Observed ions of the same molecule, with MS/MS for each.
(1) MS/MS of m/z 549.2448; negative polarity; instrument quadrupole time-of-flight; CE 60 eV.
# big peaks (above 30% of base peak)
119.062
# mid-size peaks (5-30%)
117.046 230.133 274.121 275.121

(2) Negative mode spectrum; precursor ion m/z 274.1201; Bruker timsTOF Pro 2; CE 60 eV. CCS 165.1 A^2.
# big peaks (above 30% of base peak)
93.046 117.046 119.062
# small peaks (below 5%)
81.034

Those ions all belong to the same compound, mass 275.1260 from 549.2448 as [2M-H]-; 275.1274 from 274.1201 as [M-H]-.
- What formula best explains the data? C14H17N3O3
- MS2 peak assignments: from the [2M-H]- precursor, 274.121 C14H16N3O3-, 119.062 C7H7N2-, 117.046 C7H5N2-
- Output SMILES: OC(=O)C1CCCN(C(=O)c2cncnc2C2CC2)C1
- Compound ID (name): 1-(4-cyclopropylpyrimidine-5-carbonyl)piperidine-3-carboxylic acid
